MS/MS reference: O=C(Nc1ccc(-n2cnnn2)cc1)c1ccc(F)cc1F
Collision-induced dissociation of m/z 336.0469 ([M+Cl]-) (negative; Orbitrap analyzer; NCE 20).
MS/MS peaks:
>30%: 252.0568 / 300.0691 [C14H8F2N5O-]. 5-30%: 158.0351 / 272.0627. <5%: 113.0203 [C6H3F2-].
